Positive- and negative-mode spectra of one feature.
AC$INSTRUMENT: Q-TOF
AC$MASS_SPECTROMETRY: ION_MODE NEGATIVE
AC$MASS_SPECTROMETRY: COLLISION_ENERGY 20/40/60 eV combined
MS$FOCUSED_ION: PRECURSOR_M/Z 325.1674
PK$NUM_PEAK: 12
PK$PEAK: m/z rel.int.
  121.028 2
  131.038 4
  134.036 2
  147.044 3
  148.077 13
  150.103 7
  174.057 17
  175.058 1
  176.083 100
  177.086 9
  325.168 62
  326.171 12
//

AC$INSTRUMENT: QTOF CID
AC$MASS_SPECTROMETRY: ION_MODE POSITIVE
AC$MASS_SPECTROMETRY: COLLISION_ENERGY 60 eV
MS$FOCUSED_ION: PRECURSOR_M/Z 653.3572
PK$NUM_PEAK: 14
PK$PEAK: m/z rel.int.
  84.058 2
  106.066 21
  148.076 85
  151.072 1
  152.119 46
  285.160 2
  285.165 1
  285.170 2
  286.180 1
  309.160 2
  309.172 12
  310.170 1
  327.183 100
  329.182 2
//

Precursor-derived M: 326.1747 from 325.1674 as [M-H]-; 326.1750 from 653.3572 as [2M+H]+.
1. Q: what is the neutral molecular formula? C18H22N4O2
2. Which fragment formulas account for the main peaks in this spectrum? from the [M-H]- precursor, 176.083 C9H10N3O-, 174.057 C10H8NO2-, 150.103 C8H12N3-, 148.077 C9H10NO-, 147.044 C9H7O2-
3. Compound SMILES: CC(=O)Nc1ccc(CC(=O)Nc2cc(C3CCCC3)[nH]n2)cc1
